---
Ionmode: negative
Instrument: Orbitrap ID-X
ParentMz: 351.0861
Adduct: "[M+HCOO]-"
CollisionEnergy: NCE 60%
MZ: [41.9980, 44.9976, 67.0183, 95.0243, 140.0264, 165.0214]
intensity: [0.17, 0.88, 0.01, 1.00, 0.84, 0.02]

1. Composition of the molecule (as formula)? C14H15ClN4O2
2. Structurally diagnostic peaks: 41.9980 = cyanate
3. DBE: 9
4. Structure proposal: Cc1c(Cl)cccc1NC(=O)NCCn1ncccc1=O
